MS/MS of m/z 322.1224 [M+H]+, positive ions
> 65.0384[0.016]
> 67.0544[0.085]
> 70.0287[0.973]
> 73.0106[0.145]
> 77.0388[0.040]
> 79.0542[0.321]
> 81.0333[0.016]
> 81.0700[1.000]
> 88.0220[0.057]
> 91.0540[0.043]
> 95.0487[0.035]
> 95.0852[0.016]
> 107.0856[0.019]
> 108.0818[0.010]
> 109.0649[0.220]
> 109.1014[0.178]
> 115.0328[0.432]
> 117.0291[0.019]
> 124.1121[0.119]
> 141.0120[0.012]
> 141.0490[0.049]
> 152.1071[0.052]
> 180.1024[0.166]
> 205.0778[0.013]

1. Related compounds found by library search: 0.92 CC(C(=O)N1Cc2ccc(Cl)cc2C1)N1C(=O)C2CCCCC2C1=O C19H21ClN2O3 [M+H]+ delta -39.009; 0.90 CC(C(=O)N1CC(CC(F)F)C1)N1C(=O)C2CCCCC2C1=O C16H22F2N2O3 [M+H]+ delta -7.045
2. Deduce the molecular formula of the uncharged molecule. C15H19N3O3S
3. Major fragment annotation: 115.0328 C4H7N2S+; 109.0649 C7H9O+; 81.0700 C6H9+; 79.0542 C6H7+; 70.0287 C3H4NO+
4. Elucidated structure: Cc1cnc(NC(=O)C(C)N2C(=O)C3CCCCC3C2=O)s1
5. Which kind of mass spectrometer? Bruker timsTOF Pro 2
6. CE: 60 eV
7. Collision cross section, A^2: 175.1
